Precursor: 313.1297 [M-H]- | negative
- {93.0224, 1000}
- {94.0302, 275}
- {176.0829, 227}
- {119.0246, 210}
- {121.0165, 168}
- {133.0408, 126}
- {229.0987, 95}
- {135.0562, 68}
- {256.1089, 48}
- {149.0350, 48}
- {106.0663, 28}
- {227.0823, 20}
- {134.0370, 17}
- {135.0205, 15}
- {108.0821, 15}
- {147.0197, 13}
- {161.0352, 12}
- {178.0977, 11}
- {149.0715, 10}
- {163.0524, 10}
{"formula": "C16H18N4O3", "groups": "amide, pyridine, pyrrolidine", "smiles": "Cc1noc(C23CCCC2CN(C(=O)c2ccc(O)nc2)C3)n1", "name": "5-[(3aR,6aR)-3a-(3-methyl-1,2,4-oxadiazol-5-yl)-octahydrocyclopenta[c]pyrrole-2-carbonyl]pyridin-2-ol", "instrument": "Bruker timsTOF Pro 2", "collision_energy": "60 eV", "ccs": "182.3"}
